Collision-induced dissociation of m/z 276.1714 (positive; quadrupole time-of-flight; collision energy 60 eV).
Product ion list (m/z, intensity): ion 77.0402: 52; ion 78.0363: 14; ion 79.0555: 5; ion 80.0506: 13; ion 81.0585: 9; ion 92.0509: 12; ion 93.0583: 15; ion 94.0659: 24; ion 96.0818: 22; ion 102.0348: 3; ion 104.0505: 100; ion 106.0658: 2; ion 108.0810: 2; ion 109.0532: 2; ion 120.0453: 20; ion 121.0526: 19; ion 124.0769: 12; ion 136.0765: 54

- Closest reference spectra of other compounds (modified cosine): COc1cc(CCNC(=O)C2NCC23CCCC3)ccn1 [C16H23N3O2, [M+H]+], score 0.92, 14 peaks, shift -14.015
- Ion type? [M+H]+
- What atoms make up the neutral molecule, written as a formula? C15H21N3O2
- What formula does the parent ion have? C15H22N3O2+
- Which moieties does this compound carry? amide, methoxy, secondary amine, pyridine, pyrrolidine
- State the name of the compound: rac-(1R,5R)-N-[2-(2-methoxypyridin-4-yl)ethyl]-3-azabicyclo[3.2.0]heptane-1-carboxamide
- Predicted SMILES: COc1cc(CCNC(=O)C23CCC2CNC3)ccn1
